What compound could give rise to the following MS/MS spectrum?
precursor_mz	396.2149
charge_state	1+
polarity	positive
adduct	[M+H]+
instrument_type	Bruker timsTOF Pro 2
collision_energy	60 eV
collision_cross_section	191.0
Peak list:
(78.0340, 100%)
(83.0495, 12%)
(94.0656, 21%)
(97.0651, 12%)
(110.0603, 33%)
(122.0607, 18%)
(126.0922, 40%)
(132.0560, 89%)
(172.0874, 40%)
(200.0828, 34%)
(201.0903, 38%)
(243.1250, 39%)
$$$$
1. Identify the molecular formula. C20H25N7O2
2. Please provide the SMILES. COC1(c2nc(-c3ccccn3)no2)CCN(Cc2nnc(C)n2C2CC2)CC1
